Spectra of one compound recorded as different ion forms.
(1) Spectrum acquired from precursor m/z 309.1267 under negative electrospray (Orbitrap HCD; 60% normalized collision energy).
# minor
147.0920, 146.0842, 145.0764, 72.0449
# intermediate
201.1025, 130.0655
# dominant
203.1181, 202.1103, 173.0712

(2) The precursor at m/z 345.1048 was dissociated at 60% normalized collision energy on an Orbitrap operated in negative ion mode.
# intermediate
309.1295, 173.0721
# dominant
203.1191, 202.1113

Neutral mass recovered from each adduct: 310.1340 from 309.1267 as [M-H]-, 310.1354 from 345.1048 as [M+Cl]-.
formula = C15H22N2O3S
fragments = from the [M-H]- precursor, 203.1181 C12H15N2O-, 202.1103 C12H14N2O-, 201.1025 C12H13N2O-, 173.0712 C10H9N2O-, 130.0655 C9H8N-
smiles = CCC(=O)N1CCCc2cc(NS(=O)(=O)C(C)C)ccc21
